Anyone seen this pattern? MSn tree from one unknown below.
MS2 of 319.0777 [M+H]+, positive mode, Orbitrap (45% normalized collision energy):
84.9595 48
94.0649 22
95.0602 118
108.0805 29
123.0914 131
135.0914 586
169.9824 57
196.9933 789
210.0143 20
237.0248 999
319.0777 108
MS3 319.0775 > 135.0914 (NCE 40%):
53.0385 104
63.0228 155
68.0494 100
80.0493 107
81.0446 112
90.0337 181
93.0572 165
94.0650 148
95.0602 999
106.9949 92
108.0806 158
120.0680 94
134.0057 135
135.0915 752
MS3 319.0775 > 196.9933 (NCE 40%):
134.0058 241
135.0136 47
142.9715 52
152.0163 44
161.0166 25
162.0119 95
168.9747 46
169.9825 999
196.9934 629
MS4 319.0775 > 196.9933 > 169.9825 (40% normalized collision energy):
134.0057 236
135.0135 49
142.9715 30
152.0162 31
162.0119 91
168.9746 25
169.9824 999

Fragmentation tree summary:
C15H16ClN4S+ -(C7H5ClN2S)-> C8H11N2+
C15H16ClN4S+ -(C7H10N2)-> C8H6ClN2S+ -(CHN)-> C7H5ClNS+
1. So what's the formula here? C15H15ClN4S
2. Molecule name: 4-chloro-2-{3-[(4-methyl-1H-pyrazol-1-yl)methyl]azetidin-1-yl}-1,3-benzothiazole
3. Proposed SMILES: Cc1cnn(CC2CN(c3nc4c(Cl)cccc4s3)C2)c1
